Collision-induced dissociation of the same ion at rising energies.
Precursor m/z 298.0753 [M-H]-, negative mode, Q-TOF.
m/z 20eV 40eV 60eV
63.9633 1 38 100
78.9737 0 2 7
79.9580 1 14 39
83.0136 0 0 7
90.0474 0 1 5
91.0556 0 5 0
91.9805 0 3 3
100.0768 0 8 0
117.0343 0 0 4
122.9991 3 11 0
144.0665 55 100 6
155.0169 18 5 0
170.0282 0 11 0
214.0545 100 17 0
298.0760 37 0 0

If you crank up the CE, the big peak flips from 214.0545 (C9H12NO3S-) to 63.9633 (O2S-).
FRAGMENTS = 214.0545 C9H12NO3S-, 170.0282 C7H8NO2S-, 155.0169 C7H7O2S-, 144.0665 C6H10NO3-, 122.9991 C2H5NO3S-, 79.9580 O3S-, 63.9633 O2S-
FORMULA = C13H17NO5S
SMILES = O=C(O)CC1CN(S(=O)(=O)Cc2ccccc2)CCO1
